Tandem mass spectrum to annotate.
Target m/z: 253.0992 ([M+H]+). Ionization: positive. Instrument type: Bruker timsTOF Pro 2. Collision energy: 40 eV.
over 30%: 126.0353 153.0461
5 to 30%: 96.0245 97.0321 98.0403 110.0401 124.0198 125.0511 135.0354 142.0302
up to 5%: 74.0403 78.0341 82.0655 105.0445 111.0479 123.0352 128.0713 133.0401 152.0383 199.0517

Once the [M+H]+ adduct is accounted for, M = 253.0992 - 1.0073 = 252.0919 Da.
Of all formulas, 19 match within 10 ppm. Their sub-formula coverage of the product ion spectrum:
C12H13FN2O3 +3.6 ppm, 100%
C6H14FN6O2P +7.7 ppm, 96%
C15H12N2O2 +8.1 ppm, 64%
Record: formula C12H13FN2O3; mass accuracy +3.6 ppm; RDBE 7; chosen by fragment support.
Peak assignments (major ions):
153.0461 C7H6FN2O+, loss of C5H8O2
152.0383 C7H5FN2O+, loss of C5H9O2
135.0354 C7H4FN2+, loss of C5H10O3
126.0353 C6H5FNO+, loss of C6H9NO2
125.0511 C6H6FN2+, loss of C6H8O3
124.0198 C6H3FNO+, loss of C6H11NO2
98.0403 C5H5FN+, loss of C7H9NO3
97.0321 C5H4FN+, loss of C7H10NO3
96.0245 C5H3FN+, loss of C7H11NO3
Fragmentation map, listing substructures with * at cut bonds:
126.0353 *C(=O)c1cncc(F)c1
124.0198 *C(=O)c1cncc(F)c1
98.0403 *c1cncc(F)c1
97.0321 *c1cncc(F)c1
Our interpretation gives 2-[N-(cyclopropylmethyl)-1-(5-fluoropyridin-3-yl)formamido]acetic acid (C12H13FN2O3): O=C(O)CN(CC1CC1)C(=O)c1cncc(F)c1
